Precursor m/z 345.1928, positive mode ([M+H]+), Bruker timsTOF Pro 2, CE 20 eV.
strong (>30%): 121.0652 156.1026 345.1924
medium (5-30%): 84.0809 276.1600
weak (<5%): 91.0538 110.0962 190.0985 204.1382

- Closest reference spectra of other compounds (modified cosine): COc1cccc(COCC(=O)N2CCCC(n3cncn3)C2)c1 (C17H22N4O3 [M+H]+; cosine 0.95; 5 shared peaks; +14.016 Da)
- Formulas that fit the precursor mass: C11H30ClN6O2P (-0.3 ppm), C15H25FN4O4 (-1.3 ppm), C18H24N4O3 (+2.0 ppm), C11H21FN10O2 (+6.5 ppm); 43 CHNOPSFCl formulas within 10 ppm
- Elemental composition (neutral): C18H24N4O3
- MS2 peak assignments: 276.1600 C16H22NO3+, 190.0985 C10H12N3O+, 156.1026 C8H14NO2+, 121.0652 C8H9O+, 84.0809 C5H10N+
- Any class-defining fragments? 84.0809 = tetrahydropyridinium (piperidine type)
- Calculate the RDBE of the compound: 9
- Compound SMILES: COc1cccc(COC(C)C(=O)N2CCCC(n3cncn3)C2)c1
- Compound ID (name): 2-[(3-methoxyphenyl)methoxy]-1-[3-(1H-1,2,4-triazol-1-yl)piperidin-1-yl]propan-1-one
